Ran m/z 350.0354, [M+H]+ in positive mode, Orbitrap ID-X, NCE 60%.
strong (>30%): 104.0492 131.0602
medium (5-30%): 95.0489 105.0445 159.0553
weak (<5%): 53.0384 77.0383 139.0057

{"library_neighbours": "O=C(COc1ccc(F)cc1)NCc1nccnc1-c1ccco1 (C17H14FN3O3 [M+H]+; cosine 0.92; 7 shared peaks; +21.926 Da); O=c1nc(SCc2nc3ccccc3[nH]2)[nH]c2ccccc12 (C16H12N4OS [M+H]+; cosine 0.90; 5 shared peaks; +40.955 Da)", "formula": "C15H12ClN3O3S", "diagnostic_ions": "77.0383 = phenyl", "smiles": "O=S(=O)(NCc1nccnc1-c1ccco1)c1ccccc1Cl"}
